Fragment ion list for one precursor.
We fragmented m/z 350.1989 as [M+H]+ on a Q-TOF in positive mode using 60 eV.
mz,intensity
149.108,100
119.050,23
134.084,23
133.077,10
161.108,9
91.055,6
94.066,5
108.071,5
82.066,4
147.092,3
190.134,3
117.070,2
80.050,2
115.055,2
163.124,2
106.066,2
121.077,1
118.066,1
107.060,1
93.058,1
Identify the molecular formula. C20H23N5O
Best-matching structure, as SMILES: Cc1ccc(-c2nnc(CN3CCc4c(nc(C5CC5)n4C)C3)o2)cc1
